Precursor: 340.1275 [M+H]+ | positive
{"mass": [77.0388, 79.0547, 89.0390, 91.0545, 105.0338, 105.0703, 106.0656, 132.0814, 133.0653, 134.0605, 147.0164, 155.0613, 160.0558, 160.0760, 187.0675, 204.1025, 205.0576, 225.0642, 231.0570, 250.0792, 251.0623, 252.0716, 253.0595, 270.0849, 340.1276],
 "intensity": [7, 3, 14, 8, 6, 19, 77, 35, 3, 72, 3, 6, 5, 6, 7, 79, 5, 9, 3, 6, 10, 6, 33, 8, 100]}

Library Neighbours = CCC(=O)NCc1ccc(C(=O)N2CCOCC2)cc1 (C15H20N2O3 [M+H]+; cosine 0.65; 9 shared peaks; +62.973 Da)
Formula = C16H16F3N3O2
Fragments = 204.1025 C12H14NO2+, 134.0605 C8H8NO+, 106.0656 C7H8N+
Diagnostic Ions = 105.0338 = benzoyl, 91.0545 = benzyl/tropylium, 77.0388 = phenyl
Smiles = O=C(NC1CC(O)C1)c1ccc(Cn2ccc(C(F)(F)F)n2)cc1
Name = N-[(1r,3r)-3-hydroxycyclobutyl]-4-{[3-(trifluoromethyl)-1H-pyrazol-1-yl]methyl}benzamide
Instrument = Bruker timsTOF Pro 2
Collision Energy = 20/40/60 eV combined
Ccs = 187.4
